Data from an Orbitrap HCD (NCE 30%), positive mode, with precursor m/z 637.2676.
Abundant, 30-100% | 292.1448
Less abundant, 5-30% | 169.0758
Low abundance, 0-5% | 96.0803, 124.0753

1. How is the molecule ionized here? [M+H]+
2. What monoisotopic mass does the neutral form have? 636.2607
3. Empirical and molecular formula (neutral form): C32H35F3N8OS
4. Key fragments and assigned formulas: 292.1448 C18H18N3O+, 96.0803 C6H10N+
5. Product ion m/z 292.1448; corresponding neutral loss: C14H18F3N5S
6. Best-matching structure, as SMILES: CNc1nc(NC2CCN(Cc3ccc4c(cc(C#N)n4CC45CC(NC=O)(C4)C5)c3C)CC2)c2cc(CC(F)(F)F)sc2n1
